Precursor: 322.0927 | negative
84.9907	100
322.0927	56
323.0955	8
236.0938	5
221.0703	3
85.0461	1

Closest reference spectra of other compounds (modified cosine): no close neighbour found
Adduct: [M-H]-
Identify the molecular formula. C14H12F3N5O
Fragment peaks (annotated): 236.0938 C13H10N5-; 84.9907 CF3O-
Which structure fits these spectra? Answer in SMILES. CN(Cc1ccccc1OC(F)(F)F)c1ncnc2nc[nH]c12
Identified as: N-methyl-N-{[2-(trifluoromethoxy)phenyl]methyl}-7H-purin-6-amine
MS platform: Bruker timsTOF Pro 2
CE: 20 eV
CCS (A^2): 170.0
